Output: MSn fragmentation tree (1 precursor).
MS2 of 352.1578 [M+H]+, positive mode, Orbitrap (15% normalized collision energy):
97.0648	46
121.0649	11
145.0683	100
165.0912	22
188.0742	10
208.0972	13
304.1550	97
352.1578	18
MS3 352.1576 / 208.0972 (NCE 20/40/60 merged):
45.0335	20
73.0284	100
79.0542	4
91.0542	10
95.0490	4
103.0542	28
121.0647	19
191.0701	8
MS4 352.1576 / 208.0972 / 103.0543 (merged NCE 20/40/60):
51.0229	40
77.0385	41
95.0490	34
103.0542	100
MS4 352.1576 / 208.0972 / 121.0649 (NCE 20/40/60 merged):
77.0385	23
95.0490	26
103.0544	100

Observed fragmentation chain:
C18H26NO4S+, minus C7H12OS gives C11H14NO3+, minus C3H7NO3 gives C8H7+
C18H26NO4S+, minus C7H12OS gives C11H14NO3+, minus C3H5NO2 gives C8H9O+
formula: C18H25NO4S
smiles: CSC1(CNC(=O)C2OCCOC2c2ccccc2)CCOCC1
